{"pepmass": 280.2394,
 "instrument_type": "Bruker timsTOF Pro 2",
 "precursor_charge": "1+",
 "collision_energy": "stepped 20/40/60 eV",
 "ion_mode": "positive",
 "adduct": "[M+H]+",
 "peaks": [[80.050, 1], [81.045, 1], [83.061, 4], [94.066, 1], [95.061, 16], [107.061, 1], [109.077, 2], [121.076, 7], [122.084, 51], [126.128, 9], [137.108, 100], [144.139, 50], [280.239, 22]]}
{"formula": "C16H29N3O", "groups": "alcohol; tertiary amine; pyrazole", "smiles": "CC1(C)CC(O)CCN(Cc2c[nH]nc2C(C)(C)C)C1"}
